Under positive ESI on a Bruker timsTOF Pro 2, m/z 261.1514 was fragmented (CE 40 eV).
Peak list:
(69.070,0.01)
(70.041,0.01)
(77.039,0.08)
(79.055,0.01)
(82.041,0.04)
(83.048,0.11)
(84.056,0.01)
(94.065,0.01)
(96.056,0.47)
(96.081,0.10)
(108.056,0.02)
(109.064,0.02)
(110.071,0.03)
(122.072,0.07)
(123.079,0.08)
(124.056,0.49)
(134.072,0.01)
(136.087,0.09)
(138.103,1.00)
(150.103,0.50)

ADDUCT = [M+H]+
FORMULA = C14H17FN4
RDBE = 8
GROUPS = aniline nitrogen, benzene ring, aryl fluoride
SMILES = Fc1ccccc1NCc1nnc2n1CCCCC2
